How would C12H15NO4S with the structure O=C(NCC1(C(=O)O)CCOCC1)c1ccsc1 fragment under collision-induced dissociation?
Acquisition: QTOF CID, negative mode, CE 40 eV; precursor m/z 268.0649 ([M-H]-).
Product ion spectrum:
(126.0016;100)|(82.9965;18)
(129.0557;13)|(268.0657;5)
Collision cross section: 162.4
